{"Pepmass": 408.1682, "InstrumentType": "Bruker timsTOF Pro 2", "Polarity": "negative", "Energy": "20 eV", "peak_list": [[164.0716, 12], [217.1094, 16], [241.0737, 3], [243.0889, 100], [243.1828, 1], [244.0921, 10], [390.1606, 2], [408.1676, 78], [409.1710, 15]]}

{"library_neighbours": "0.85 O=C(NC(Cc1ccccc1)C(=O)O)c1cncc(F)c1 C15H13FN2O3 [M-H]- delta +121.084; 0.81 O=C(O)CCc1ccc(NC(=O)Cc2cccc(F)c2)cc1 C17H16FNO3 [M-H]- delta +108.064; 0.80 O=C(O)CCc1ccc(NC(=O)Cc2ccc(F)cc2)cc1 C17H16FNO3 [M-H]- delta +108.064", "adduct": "[M-H]-", "formula": "C21H23N5O4", "precursor_ion": "C21H22N5O4-", "fragments": "243.0889 C12H11N4O2-, 217.1094 C11H13N4O-, 164.0716 C9H10NO2-", "smiles": "COC(=O)c1ccc(C)c(NC(=O)CCc2c(C)nc3c(C(N)=O)cnn3c2C)c1", "name": "methyl 3-(3-{3-carbamoyl-5,7-dimethylpyrazolo[1,5-a]pyrimidin-6-yl}propanamido)-4-methylbenzoate"}
